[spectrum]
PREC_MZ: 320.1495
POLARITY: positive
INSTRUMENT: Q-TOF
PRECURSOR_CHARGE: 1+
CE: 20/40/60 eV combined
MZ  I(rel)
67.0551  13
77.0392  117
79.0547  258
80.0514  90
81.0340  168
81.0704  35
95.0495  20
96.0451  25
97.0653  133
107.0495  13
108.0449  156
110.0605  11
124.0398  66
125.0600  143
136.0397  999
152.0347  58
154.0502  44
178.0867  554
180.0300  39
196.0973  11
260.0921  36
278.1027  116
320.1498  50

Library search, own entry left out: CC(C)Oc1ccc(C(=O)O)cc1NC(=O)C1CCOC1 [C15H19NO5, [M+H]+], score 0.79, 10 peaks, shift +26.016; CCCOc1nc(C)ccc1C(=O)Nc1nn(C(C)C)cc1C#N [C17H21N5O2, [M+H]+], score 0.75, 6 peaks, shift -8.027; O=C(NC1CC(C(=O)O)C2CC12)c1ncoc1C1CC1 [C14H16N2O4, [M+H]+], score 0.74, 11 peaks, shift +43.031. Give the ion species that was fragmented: [M+H]+. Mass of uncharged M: 319.1420. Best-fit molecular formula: C17H21NO5. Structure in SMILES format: CC(C)Oc1ccc(C(=O)O)cc1NC(=O)C1CC2CCC1O2. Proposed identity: 3-{7-oxabicyclo[2.2.1]heptane-2-amido}-4-(propan-2-yloxy)benzoic acid.
